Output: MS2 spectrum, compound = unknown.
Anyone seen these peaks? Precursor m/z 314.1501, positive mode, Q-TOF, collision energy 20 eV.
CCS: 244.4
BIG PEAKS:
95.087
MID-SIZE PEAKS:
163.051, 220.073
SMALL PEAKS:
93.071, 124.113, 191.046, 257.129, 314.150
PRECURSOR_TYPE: [M+H]+. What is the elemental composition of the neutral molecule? C17H19N3O3. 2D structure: c1cc2c(cc1-c1noc(CNC3CCCC4CC43)n1)OCO2.
